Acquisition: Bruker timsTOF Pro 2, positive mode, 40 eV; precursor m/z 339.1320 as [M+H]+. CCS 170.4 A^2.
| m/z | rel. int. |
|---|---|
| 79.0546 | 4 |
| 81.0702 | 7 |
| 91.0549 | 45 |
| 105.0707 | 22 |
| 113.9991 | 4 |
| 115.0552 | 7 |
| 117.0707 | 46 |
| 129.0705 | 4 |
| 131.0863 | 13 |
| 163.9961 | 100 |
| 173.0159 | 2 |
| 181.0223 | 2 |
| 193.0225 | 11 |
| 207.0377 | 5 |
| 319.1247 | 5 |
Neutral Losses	FH (hydrogen fluoride) to 319.1247
Formula	C17H17F3N2O2
Smiles	n1coc(C(F)(F)F)c1C(=O)N1CCCC(c2ccccc2)CC1
